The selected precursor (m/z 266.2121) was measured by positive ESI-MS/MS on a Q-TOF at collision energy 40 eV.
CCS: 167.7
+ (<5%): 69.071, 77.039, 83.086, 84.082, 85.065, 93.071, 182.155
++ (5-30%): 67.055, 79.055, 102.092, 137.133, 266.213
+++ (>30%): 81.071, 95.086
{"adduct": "[M+H]+", "fragments": "137.133 C10H17+; 102.092 C5H12NO+; 95.086 C7H11+; 81.071 C6H9+; 79.055 C6H7+", "formula": "C16H27NO2", "groups": "amide", "smiles": "CC1COCC1NC(=O)C1CCC2CCCCC2C1"}
